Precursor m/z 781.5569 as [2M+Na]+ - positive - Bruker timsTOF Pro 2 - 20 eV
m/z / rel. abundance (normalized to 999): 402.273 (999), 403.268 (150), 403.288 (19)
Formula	C21H37N3O3
